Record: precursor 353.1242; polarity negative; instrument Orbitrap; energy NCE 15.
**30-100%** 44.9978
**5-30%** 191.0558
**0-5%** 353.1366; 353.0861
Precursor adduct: [M+HCOO]-. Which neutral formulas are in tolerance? C16H20O6 (0.0 ppm), C12H16F4N4O (-0.1 ppm), C10H21FN6S2 (+2.2 ppm), C13H21FO7 (-3.7 ppm), C8H18FN8O2P (-4.7 ppm); 19 CHNOPSFCl formulas within 5 ppm. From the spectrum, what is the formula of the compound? C16H20O6. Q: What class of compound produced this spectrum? Prenol lipids / Terpene lactones. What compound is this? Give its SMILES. C=CC12COC(=O)C(=C)C1C(O)C(C(=C)C(=O)OC)C(O)C2. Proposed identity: 12-Methoxyvernolepin.
